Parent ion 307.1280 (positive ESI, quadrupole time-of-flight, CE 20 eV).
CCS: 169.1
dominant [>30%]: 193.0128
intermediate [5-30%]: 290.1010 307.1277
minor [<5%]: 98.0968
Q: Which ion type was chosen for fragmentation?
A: [M+H]+
Q: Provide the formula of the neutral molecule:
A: C16H19FN2OS
Q: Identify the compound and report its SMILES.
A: Cc1c(C(=O)N2CCC(N)CC2C)sc2cccc(F)c12
Q: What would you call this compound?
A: 1-(4-fluoro-3-methyl-1-benzothiophene-2-carbonyl)-2-methylpiperidin-4-amine
